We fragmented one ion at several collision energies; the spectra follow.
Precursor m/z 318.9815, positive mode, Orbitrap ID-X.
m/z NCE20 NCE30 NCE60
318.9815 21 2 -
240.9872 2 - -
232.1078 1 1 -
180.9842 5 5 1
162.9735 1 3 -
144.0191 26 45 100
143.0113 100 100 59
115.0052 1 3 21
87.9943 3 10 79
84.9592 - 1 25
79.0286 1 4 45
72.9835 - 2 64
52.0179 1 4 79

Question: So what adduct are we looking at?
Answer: [M+H]+
Question: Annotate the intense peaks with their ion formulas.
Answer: 143.0113 C4H4ClN4+; 115.0052 C4H4ClN2+; 79.0286 C4H3N2+
Question: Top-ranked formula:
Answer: C10H8Cl2N4O2S
Question: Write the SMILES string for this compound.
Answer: O=S(=O)(NNc1ccc(Cl)nn1)c1ccc(Cl)cc1
